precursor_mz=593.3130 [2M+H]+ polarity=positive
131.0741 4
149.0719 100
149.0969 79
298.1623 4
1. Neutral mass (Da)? 296.1525
2. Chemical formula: C18H20N2O2
3. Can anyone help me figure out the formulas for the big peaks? 149.0969 C10H13O+, 149.0719 C8H9N2O+, 131.0741 C9H9N+
4. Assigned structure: COc1ccc(C)cc1C(C)Nc1ccc2c(c1)C(=O)NC2
5. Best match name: 6-{[1-(2-methoxy-5-methylphenyl)ethyl]amino}-2,3-dihydro-1H-isoindol-1-one
6. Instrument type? Bruker timsTOF Pro 2
7. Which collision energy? stepped 20/40/60 eV
8. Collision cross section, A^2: 238.6
